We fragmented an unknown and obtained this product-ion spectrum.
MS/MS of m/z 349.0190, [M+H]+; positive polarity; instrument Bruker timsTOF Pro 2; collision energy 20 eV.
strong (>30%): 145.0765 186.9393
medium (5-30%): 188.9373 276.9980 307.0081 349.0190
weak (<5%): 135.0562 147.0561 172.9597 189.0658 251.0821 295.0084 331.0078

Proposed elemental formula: C15H13BrN2O3. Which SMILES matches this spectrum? Cc1cc(Br)oc1C(=O)N1CCC(=O)Nc2ccccc21.
